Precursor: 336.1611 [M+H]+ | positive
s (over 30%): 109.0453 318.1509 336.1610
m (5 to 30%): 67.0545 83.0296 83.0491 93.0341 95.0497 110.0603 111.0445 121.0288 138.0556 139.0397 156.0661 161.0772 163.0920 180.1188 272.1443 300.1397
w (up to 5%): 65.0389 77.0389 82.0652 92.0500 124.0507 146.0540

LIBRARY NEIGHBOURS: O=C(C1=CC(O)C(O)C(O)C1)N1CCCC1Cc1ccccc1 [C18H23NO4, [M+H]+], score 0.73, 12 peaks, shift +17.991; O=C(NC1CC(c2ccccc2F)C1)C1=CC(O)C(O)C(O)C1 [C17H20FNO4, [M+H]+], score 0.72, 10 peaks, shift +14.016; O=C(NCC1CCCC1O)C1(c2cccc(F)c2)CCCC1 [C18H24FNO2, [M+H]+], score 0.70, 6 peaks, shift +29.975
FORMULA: C18H22FNO4
FRAGMENTS: 318.1509 C18H21FNO3+; 300.1397 C18H19FNO2+; 163.0920 C11H12F+; 121.0288 C7H5O2+; 110.0603 C6H8NO+; 109.0453 C7H6F+; 95.0497 C6H7O+; 67.0545 C5H7+
RDBE: 8
GROUPS: amide, alcohol, benzene ring, aryl fluoride
SMILES: C1=C(C(=O)NC2CCC(c3cccc(F)c3)C2)CC(O)C(O)C1O
INSTRUMENT: Bruker timsTOF Pro 2
COLLISION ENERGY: stepped 20/40/60 eV
CCS: 190.4
